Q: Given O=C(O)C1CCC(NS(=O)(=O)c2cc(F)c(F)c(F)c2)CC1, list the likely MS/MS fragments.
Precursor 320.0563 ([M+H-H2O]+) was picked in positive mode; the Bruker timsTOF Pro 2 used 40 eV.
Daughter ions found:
(79.0548, 0.10) (81.0152, 0.04) (81.0708, 0.28) (108.0809, 0.03) (131.0113, 1.00) (147.0074, 0.04) (159.0175, 0.39) (194.9731, 0.16).
